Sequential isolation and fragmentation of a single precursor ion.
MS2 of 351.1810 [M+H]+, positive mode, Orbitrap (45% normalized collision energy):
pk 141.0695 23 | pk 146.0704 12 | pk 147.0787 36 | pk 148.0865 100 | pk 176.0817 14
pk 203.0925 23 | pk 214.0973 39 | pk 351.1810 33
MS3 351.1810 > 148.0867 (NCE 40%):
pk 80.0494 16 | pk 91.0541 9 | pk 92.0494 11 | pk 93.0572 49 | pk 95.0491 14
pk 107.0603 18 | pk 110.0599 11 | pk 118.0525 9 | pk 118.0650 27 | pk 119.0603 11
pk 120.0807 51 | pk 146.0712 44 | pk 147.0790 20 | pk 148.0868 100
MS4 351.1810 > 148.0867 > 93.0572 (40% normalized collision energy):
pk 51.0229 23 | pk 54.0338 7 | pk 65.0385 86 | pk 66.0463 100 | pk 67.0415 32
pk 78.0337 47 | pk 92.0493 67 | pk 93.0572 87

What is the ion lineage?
C20H23N4O2+ -(C12H13NO2)-> C8H10N3+ -(C2H3N2)-> C6H7N+
Q: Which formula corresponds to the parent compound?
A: C20H22N4O2
Q: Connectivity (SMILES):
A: c1c(C)nc2n[nH]c(C)c2c1C(=O)N1CCC(CO)(c2ccccc2)C1
